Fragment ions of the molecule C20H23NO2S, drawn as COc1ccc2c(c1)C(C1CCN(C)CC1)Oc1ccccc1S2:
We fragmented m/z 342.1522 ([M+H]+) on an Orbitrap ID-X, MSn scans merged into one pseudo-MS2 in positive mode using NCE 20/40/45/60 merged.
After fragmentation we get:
<peak mz="342.1519" i="999"/> <C20H24NO2S+>, <peak mz="96.0806" i="373"/> <C6H10N+>, <peak mz="44.0494" i="317"/> <C2H6N+>, <peak mz="70.0649" i="57"/> <C4H8N+>, <peak mz="159.0804" i="51"/> <C11H11O+>, <peak mz="81.0572" i="50"/> <C5H7N+>, <peak mz="42.0338" i="46"/> <C2H4N+>, <peak mz="80.0494" i="45"/> <C5H6N+>
